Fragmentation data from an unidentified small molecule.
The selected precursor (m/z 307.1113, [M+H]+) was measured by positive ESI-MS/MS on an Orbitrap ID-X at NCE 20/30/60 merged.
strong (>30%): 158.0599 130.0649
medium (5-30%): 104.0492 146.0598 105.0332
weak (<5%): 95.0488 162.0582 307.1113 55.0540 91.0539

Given [M+H]+, one obtains M = 307.1113 - 1.0073 = 306.1040 Da.
Formula: C15H18N2O3S, +0.7 ppm, RDBE 8 (one of 27 candidates at 5 ppm).
Major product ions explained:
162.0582 C6H12NO2S+, loss of C9H7NO
158.0599 C10H8NO+, loss of C5H11NO2S
146.0598 C9H8NO+, loss of C6H11NO2S
130.0649 C9H8N+, loss of C6H11NO3S
Pieces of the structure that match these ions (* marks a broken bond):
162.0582 *CN(C)C1CCS(=O)(=O)C1
158.0599 *Cc1cnc(-c2ccccc2)o1
146.0598 *c1cnc(-c2ccccc2)o1
Assigned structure CN(Cc1cnc(-c2ccccc2)o1)C1CCS(=O)(=O)C1; molecular formula C15H18N2O3S.
